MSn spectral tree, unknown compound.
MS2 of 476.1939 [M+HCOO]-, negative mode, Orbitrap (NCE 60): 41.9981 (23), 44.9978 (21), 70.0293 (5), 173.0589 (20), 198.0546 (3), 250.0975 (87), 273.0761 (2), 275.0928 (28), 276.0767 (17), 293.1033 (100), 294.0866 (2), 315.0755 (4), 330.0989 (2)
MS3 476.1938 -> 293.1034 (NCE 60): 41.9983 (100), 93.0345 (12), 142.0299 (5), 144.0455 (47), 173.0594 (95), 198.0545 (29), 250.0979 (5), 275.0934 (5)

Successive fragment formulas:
C25H26N5O5- -(C9H13NO3)-> C16H13N4O2-
FORMULA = C24H25N5O3
NAME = Btk inhibitor 2
SMILES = C=CC(=O)N1CCCC(n2nc(-c3ccc(Oc4ccccc4)cc3)c(C(N)=O)c2N)C1
